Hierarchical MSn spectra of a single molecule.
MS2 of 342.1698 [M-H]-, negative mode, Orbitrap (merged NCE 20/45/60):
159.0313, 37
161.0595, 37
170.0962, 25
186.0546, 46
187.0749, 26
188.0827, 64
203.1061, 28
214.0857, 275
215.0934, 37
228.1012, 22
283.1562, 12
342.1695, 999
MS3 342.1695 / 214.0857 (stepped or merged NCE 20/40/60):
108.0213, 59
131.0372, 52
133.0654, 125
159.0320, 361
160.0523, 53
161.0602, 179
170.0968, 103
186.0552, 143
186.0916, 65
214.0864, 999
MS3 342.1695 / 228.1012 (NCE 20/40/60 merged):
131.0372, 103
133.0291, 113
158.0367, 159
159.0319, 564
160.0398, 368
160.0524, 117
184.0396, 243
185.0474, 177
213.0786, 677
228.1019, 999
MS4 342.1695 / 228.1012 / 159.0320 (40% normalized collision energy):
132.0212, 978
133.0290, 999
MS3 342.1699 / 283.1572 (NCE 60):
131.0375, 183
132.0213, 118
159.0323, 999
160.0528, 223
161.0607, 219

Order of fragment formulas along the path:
C20H24NO4-, minus C7H12O2 gives C13H12NO2-
C20H24NO4-, minus C2H3O2 gives C18H21NO2-
1. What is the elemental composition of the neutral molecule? C20H25NO4
2. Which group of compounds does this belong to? Benzenoids > Phenol ethers > Anisoles
3. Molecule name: Cilomilast
4. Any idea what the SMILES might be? C1CC(C(=O)O)CCC1(C#N)c1ccc(OC)c(OC2CCCC2)c1
